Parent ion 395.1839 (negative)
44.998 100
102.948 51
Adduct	[M+HCOO]-
Neutral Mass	350.1855
Candidate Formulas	C19H22N6O (+0.5 ppm), C19H30N2S2 (+1.9 ppm), C18H26F4O2 (-3.4 ppm), C14H22F4N6 (+4.3 ppm); 23 CHNOPSFCl formulas within 5 ppm
Formula	C19H22N6O
Precursor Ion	C20H23N6O3-
Instrument	Orbitrap ID-X
Collision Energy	60% (normalized)
